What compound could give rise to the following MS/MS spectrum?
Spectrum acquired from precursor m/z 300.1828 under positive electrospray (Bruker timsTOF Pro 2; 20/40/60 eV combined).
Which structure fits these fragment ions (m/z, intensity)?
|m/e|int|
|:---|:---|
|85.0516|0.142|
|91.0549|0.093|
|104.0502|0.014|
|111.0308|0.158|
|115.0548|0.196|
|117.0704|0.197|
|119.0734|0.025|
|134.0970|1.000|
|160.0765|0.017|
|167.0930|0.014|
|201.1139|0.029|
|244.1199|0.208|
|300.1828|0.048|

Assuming [M+H]+, subtracting the adduct gives 300.1828 - 1.0073 = 299.1755 Da for the neutral.
10 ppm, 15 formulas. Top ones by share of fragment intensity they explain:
C13H22FN5O2 -0.8 ppm, 78%
C8H23ClFN9 +2.1 ppm, 66%
C16H21N5O +3.1 ppm, 99%
C16H29NS2 +4.6 ppm, 64%
C13H25N5OS -8.2 ppm, 78%
Most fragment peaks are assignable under C16H21N5O, so it is kept (+3.1 ppm, RDBE 9).
Going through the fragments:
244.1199 C12H14N5O+, loss of butene (C4H8)
134.0970 C9H12N+, loss of C7H10N4O
117.0704 C9H9+, loss of C7H13N5O
115.0548 C9H7+, loss of C7H15N5O
111.0308 C3H3N4O+, loss of C13H19N
91.0549 C7H7+, loss of C9H15N5O
85.0516 C2H5N4+, loss of C14H17NO
Observed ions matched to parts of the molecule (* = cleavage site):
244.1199 *n1cnc(NC(=O)NC2(c3ccccc3)CC2)n1
134.0970 *NC1(c2ccccc2)CC1
117.0704 *C1(c2ccccc2)CC1
115.0548 *C1(c2ccccc2)CC1
Hence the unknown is CC(C)(C)n1cnc(NC(=O)NC2(c3ccccc3)CC2)n1, corresponding to C16H21N5O.
